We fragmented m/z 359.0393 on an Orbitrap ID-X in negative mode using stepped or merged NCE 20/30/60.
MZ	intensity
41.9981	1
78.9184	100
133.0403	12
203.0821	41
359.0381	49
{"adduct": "[M-H]-", "formula": "C17H17BrN2O2", "fragments": "203.0821 C11H11N2O2-, 133.0403 C7H5N2O-, 78.9184 Br-", "diagnostic_ions": "78.9184 = bromide", "rdbe": "10", "class": "Benzene and substituted derivatives / Anilides", "smiles": "CCCC(=O)Nc1cccc(NC(=O)c2ccccc2Br)c1"}
